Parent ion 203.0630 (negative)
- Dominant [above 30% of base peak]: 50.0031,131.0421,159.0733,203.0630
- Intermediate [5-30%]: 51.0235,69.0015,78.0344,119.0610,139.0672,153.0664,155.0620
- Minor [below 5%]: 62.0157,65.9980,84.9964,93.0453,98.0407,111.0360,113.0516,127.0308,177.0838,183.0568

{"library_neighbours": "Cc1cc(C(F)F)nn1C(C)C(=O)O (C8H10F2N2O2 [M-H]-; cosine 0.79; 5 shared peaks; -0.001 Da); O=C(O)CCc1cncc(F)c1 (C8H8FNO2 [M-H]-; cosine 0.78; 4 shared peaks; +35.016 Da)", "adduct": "[M-H]-", "neutral_mass": "204.0710", "formula": "C8H10F2N2O2", "precursor_ion": "C8H9F2N2O2-", "fragments": "159.0733 C7H9F2N2-; 155.0620 C7H8FN2O-; 139.0672 C7H8FN2-; 131.0421 C5H5F2N2-; 119.0610 C7H7N2-", "smiles": "CCn1nc(C)c(C(=O)O)c1C(F)F", "name": "5-(difluoromethyl)-1-ethyl-3-methyl-1H-pyrazole-4-carboxylic acid", "instrument": "Orbitrap ID-X", "collision_energy": "merged NCE 15/20/60"}
